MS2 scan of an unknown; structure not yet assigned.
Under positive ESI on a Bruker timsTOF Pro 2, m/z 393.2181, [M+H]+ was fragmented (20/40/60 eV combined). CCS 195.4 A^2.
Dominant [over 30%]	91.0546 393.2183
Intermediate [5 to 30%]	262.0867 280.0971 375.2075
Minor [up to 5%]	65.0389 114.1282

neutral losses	H2O (water) to 375.2075
diagnostic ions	91.0546 = benzyl/tropylium
formula	C24H28N2O3
smiles	CCC(CC)(CO)CNC(=O)c1cn(Cc2ccccc2)c2ccccc2c1=O
name	1-benzyl-N-(2,2-diethyl-3-hydroxypropyl)-4-oxo-1,4-dihydroquinoline-3-carboxamide
